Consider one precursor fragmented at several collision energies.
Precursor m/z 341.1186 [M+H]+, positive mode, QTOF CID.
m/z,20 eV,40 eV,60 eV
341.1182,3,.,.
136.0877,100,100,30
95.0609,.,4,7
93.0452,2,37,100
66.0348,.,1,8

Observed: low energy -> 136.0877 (C7H10N3+) base peak; high energy -> 93.0452 (C5H5N2+) base peak.
{"fragments": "136.0877 C7H10N3+, 93.0452 C5H5N2+", "formula": "C16H16N6OS", "smiles": "CN(Cc1cnccn1)Cc1nnc(C(=O)Nc2ccccc2)s1"}
